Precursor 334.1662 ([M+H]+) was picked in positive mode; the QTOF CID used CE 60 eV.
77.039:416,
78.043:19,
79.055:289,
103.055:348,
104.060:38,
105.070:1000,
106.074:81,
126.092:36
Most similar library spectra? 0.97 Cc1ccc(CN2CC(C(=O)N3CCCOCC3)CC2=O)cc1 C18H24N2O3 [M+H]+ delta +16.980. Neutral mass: 333.1576. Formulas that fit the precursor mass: C11H20F5N5O (+0.4 ppm), C13H26F3NO3S (+1.1 ppm), C13H24ClF4N3 (-1.7 ppm), C18H23NO5 (+3.9 ppm), C11H23F4N5S (-6.3 ppm); 34 CHNOPSFCl formulas within 10 ppm. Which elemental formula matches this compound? C18H23NO5. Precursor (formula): C18H24NO5+. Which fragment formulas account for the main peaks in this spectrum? 126.092 C7H12NO+, 105.070 C8H9+, 103.055 C8H7+, 79.055 C6H7+, 77.039 C6H5+. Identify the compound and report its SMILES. O=C(COCCc1ccccc1)N1CC2COCCC2(C(=O)O)C1.
